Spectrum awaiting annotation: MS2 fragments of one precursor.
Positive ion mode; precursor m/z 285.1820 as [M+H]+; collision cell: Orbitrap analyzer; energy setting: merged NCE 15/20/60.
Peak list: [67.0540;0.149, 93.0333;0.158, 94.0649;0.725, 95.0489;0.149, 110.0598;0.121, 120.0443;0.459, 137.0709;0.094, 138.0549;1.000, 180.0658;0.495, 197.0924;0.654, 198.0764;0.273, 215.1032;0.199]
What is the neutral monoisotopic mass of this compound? 284.1736. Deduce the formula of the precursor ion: C14H25N2O4+. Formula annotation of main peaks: 197.0924 C9H13N2O3+; 138.0549 C7H8NO2+; 94.0649 C6H8N+. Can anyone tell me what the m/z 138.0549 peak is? C7H8NO2+. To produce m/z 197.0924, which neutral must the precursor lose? C5H12O. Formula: C14H24N2O4. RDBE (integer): 4. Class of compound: Amino acids, peptides, and analogues. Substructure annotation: carboxylic acid, amide, primary amine. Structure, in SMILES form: CCC(CC)OC1C=C(C(=O)O)CC(N)C1NC(C)=O. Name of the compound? Oseltamivir acid.
